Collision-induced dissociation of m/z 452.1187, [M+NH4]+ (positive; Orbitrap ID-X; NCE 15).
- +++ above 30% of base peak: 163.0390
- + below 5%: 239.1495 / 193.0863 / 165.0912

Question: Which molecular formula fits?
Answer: C20H18O11
Question: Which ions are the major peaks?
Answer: 163.0390 C9H7O3+
Question: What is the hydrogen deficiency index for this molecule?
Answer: 12
Question: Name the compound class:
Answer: Phenylpropanoids and polyketides > Cinnamic acids and derivatives > Hydroxycinnamic acids and derivatives
Question: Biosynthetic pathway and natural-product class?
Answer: Shikimates and Phenylpropanoids / Phenylpropanoids (C6-C3) / Cinnamic acids and derivatives
Question: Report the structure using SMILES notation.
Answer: O=C(C=Cc1ccc(O)c(O)c1)OC(C(=O)O)C(O)(Cc1ccc(O)c(O)c1)C(=O)O
Question: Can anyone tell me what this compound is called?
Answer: Fukinolic acid
